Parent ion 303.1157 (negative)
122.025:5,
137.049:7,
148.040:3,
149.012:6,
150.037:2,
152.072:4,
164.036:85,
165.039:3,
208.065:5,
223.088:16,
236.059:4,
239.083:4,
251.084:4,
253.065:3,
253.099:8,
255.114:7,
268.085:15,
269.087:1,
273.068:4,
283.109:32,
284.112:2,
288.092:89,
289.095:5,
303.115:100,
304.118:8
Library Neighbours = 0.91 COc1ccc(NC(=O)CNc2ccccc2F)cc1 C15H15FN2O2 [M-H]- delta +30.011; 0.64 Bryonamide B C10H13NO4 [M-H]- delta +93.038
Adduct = [M-H]-
Formula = C16H17FN2O3
Precursor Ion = C16H16FN2O3-
Smiles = COc1ccc(NC(=O)CNc2ccccc2F)c(OC)c1
Name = N-(2,4-dimethoxyphenyl)-2-[(2-fluorophenyl)amino]acetamide
Instrument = Bruker timsTOF Pro 2
Collision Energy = 20 eV
Ccs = 174.4
